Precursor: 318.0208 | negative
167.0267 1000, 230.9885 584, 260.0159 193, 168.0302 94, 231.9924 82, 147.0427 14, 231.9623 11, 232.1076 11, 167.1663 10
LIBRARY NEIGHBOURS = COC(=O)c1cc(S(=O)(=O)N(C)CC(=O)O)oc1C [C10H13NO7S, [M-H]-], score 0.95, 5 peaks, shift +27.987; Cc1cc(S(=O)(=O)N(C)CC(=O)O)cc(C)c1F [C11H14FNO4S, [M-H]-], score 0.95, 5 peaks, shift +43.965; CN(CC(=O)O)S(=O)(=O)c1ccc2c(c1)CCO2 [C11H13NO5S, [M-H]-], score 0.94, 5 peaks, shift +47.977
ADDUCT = [M-H]-
FORMULA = C12H14ClNO5S
FRAGMENTS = 260.0159 C10H11ClNO3S-, 230.9885 C9H8ClO3S-, 167.0267 C9H8ClO-
NAME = 2-(N-methyl-7-chloro-2-methyl-2,3-dihydro-1-benzofuran-5-sulfonamido)acetic acid
SMILES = CC1Cc2cc(S(=O)(=O)N(C)CC(=O)O)cc(Cl)c2O1
INSTRUMENT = Bruker timsTOF Pro 2
COLLISION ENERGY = 40 eV
CCS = 174.8
